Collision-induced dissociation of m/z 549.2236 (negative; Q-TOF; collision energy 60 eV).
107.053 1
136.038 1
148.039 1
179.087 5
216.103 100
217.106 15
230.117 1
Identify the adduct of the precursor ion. [2M-H]-. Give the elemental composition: C15H17NO4. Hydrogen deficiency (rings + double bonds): 8. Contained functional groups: carboxylic acid; amide; benzene ring. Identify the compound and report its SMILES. C1C=CCC1CNC(=O)c1cccc(OCC(=O)O)c1.
